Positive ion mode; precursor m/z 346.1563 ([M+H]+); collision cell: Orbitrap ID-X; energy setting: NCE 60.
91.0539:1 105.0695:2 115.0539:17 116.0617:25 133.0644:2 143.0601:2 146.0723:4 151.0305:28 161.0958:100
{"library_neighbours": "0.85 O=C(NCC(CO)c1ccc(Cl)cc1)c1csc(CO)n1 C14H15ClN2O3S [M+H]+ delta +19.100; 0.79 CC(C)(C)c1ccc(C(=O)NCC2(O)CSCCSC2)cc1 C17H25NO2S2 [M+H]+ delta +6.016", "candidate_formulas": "C19H24NO3P (-1.0 ppm), C20H24ClNO2 (-1.5 ppm), C10H24FN5O5S (+2.3 ppm); 30 CHNOPSFCl formulas within 5 ppm", "formula": "C20H24ClNO2", "smiles": "CC(C)(C)c1ccc(C(=O)NCCC(O)c2cccc(Cl)c2)cc1", "name": "4-tert-butyl-N-[3-(3-chlorophenyl)-3-hydroxypropyl]benzamide"}
